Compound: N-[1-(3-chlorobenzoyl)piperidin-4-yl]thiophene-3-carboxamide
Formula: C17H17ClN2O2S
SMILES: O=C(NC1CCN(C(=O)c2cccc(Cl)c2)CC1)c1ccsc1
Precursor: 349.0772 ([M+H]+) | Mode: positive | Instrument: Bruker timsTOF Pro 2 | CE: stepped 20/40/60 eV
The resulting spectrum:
intense [> 30 %]: m/z 138.995	110.990
moderate [5–30 %]: m/z 349.078	222.069	111.000	82.995
faint [≤ 5 %]: m/z 221.084	84.081	75.023
Collision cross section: 182.6
